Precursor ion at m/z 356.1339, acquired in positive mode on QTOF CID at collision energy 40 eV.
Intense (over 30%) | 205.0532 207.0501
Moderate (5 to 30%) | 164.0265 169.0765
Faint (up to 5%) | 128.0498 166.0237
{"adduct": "[M+H]+", "formula": "C17H20ClF2N3O", "groups": "alcohol, tertiary amine, benzene ring, piperidine, pyrazole, aryl chloride", "smiles": "Cc1nn(-c2ccccc2Cl)cc1CN1CCC(O)(C(F)F)CC1"}
